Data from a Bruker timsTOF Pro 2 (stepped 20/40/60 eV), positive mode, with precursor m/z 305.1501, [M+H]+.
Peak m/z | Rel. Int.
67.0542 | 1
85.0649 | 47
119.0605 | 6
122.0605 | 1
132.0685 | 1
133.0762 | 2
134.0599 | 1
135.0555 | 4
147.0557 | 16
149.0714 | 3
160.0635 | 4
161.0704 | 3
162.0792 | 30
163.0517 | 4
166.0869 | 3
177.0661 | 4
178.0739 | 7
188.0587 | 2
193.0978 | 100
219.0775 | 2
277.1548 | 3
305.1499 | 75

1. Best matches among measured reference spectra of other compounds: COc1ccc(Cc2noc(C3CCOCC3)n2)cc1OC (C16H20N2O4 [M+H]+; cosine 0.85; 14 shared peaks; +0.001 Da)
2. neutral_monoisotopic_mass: 304.1423
3. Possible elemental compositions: C16H20N2O4 (+1.7 ppm), C19H19F3 (-3.5 ppm), C13H24ClF3O2 (+3.7 ppm), C17H21FN2S (+6.2 ppm); 29 CHNOPSFCl formulas within 10 ppm
4. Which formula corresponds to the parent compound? C16H20N2O4
5. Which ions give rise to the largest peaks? 193.0978 C10H13N2O2+, 178.0739 C9H10N2O2+, 162.0792 C9H10N2O+, 147.0557 C8H7N2O+, 85.0649 C5H9O+
6. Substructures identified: methoxy, benzene ring
7. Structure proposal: COc1ccc(Cc2noc(C3OCCC3C)n2)cc1OC
